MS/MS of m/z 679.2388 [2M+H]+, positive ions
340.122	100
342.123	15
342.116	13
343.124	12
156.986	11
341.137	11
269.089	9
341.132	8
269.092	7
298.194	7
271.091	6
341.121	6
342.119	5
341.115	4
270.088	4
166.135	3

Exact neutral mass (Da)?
339.1150
State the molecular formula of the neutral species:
C16H19ClFN3O2
Formula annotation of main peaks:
340.122 C16H20ClFN3O2+; 156.986 C7H3ClFO+
Does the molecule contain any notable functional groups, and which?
amide; lactam; tertiary amine; benzene ring; piperazine; aryl fluoride; aryl chloride
Elucidated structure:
CN1CCC(N2CCN(C(=O)c3ccc(F)cc3Cl)CC2)C1=O
MS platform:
Bruker timsTOF Pro 2
CE:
20/40/60 eV combined
Collision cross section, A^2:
253.5
